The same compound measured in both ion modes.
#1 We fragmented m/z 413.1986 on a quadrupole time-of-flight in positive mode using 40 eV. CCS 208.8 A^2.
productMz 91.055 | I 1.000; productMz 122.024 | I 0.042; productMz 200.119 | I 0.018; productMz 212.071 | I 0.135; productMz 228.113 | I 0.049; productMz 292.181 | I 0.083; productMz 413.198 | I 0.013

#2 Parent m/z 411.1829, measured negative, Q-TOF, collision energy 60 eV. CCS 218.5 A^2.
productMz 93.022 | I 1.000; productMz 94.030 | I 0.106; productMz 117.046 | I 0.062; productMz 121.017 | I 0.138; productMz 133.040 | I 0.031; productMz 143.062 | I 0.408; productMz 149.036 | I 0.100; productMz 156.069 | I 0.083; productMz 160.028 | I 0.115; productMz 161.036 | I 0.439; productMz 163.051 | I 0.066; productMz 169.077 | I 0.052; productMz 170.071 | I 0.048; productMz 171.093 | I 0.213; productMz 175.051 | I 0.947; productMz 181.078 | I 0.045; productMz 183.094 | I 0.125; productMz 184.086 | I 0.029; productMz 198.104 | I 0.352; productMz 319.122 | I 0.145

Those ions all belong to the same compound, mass 412.1913 from 413.1986 as [M+H]+, 412.1902 from 411.1829 as [M-H]-.
Formula: C25H24N4O2
Fragments: from the [M-H]- precursor, 198.104 C12H12N3-; 175.051 C9H7N2O2-; 171.093 C11H11N2-; 161.036 C8H5N2O2-; 143.062 C9H7N2-
Smiles: O=C(c1ccc(OCc2ccccc2)nc1)N1CCC(c2nc3ccccc3[nH]2)CC1
